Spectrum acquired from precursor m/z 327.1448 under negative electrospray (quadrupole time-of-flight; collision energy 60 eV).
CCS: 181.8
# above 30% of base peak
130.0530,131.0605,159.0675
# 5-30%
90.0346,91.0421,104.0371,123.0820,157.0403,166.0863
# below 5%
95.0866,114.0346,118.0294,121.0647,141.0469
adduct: [M-H]-
formula: C17H20N4O3
smiles: O=C(CC1(C(=O)O)CCCCC1)Nc1cccc(-n2ccnn2)c1
